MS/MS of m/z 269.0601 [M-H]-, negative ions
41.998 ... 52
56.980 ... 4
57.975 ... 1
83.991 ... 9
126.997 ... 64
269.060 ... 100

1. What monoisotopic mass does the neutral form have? 270.0674
2. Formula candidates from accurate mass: C11H14N2O4S (-0.2 ppm), C9H16FO6P (+1.9 ppm), C19H10O2 (-2.6 ppm), C8H12F2N2O6 (+3.8 ppm); 17 CHNOPSFCl formulas within 5 ppm
3. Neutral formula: C11H14N2O4S
4. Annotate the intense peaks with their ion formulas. 126.997 C4H3N2OS-; 83.991 C3H2NS-; 41.998 CNO-
5. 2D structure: O=C(NCC1(C(=O)O)CCOCC1)c1cscn1
6. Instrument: Orbitrap ID-X
7. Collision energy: merged NCE 20/30/60
